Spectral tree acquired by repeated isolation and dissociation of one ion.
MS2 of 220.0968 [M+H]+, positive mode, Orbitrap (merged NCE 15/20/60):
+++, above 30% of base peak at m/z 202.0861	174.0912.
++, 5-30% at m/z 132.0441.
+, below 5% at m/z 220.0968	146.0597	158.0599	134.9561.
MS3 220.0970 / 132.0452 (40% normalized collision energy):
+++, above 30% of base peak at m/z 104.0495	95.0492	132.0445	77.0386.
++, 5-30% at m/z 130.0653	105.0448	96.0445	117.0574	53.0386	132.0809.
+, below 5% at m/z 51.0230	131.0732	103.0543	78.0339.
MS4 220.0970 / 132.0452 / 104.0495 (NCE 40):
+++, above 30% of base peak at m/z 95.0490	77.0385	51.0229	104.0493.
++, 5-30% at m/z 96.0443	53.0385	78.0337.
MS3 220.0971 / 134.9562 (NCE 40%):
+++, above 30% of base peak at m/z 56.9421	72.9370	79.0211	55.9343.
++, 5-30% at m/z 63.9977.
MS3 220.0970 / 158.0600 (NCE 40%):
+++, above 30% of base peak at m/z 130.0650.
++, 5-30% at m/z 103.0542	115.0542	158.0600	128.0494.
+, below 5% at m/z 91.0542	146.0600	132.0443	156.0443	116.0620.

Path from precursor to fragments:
C12H14NO3+, minus C4H8O2 gives C8H6NO+, minus CO gives C7H6N+
C12H14NO3+, minus C2H6O2 gives C10H8NO+
Question: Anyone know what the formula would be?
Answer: C12H13NO3
Question: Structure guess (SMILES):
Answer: c1cccc2c1NC(=O)C(CCC(=O)O)C2
